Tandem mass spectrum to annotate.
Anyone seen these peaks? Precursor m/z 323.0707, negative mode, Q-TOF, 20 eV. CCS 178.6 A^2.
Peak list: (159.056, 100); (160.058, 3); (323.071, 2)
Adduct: [M-H]-
Neutral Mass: 324.0778
Fragments: 159.056 C9H7N2O-
Formula: C17H13ClN4O
Rdbe: 13
Smiles: Cc1ccccc1-c1nnc(CNc2ccc(Cl)c(C#N)c2)o1
Name: 2-chloro-5-({[5-(2-methylphenyl)-1,3,4-oxadiazol-2-yl]methyl}amino)benzonitrile
